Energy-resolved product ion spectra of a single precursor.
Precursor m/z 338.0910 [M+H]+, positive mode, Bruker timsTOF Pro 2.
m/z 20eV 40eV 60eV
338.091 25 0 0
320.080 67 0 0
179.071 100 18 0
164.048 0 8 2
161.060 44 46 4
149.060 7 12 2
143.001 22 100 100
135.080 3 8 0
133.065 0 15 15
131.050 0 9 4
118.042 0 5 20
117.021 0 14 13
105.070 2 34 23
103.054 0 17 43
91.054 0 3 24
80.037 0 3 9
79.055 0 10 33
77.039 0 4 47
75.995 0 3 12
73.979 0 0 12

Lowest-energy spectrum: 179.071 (C10H11O3+) on top. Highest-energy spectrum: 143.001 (C5H4ClN2O+) on top.
- MS2 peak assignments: 320.080 C15H15ClN3O3+, 179.071 C10H11O3+, 161.060 C10H9O2+, 149.060 C9H9O2+, 143.001 C5H4ClN2O+, 133.065 C9H9O+, 117.021 C4H6ClN2+, 105.070 C8H9+
- MolecularFormula: C15H16ClN3O4
- Elucidated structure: COc1cc(C(=O)O)ccc1CCNC(=O)c1c(Cl)cnn1C
